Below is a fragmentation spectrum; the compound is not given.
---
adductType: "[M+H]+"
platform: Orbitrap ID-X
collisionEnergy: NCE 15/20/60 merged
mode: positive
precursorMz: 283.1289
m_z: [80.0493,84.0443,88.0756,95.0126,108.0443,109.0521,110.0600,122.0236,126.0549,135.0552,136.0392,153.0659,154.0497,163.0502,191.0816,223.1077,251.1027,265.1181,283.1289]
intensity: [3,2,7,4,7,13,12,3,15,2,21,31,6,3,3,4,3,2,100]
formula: C13H18N2O5
smiles: COCC(C)(CC(=O)O)NC(=O)c1ccc(=O)n(C)c1
